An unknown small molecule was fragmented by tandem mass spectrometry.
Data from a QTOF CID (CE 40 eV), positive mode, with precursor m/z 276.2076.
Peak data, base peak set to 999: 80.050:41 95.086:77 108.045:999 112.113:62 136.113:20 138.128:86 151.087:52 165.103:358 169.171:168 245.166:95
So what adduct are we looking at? [M+H]+. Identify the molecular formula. C16H25N3O. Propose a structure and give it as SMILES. Cc1c[nH]cc1C(=O)N1CCN(C)C2(CCCCC2)C1.
